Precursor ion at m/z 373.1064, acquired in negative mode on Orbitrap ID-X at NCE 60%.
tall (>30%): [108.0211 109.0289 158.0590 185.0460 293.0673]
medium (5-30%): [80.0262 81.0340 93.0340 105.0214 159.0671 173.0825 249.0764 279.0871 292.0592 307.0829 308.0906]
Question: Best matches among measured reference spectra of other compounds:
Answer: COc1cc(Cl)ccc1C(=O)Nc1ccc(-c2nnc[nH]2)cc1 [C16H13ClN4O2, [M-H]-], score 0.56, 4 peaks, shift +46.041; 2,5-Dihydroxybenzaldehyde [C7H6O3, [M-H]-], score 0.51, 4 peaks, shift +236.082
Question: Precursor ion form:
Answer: [M+Cl]-
Question: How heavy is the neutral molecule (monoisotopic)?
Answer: 338.1379
Question: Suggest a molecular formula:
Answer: C18H18N4O3
Question: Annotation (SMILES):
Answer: CCOc1ccc(C(=O)Nc2cccc(-c3ncn[nH]3)c2)cc1OC
